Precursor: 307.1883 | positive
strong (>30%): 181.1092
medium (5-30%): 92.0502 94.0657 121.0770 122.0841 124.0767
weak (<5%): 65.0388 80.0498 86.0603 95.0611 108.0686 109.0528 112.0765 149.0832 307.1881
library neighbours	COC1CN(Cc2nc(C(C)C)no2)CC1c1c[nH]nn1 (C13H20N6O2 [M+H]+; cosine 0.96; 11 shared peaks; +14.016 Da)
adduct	[M+H]+
candidate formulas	C14H22N6O2 (+2.0 ppm), C16H28F2OS (-6.1 ppm), C16H31ClOS (+8.5 ppm), C11H26N6O2S (-9.1 ppm); 20 CHNOPSFCl formulas within 10 ppm
formula	C14H22N6O2
groups	methoxy, tertiary amine, pyrrolidine
smiles	COC1CN(Cc2nc(CC(C)C)no2)CC1c1c[nH]nn1
name	5-{[(3S,4S)-3-methoxy-4-(1H-1,2,3-triazol-4-yl)pyrrolidin-1-yl]methyl}-3-(2-methylpropyl)-1,2,4-oxadiazole
instrument	Bruker timsTOF Pro 2
collision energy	20/40/60 eV combined
ccs	176.2
